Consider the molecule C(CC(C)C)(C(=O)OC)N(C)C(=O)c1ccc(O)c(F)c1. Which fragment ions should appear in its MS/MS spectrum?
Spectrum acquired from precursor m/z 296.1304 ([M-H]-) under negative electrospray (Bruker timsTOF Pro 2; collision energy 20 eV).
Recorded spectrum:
138.0122 = 6% = C7H3FO2-
205.0910 = 3% = C12H12FNO-
220.1143 = 5% = C13H15FNO-
236.1097 = 37% = C13H15FNO2-
249.0812 = 23% = C13H12FNO3-
264.1047 = 18% = C14H15FNO3-
296.1309 = 100% = C15H19FNO4-
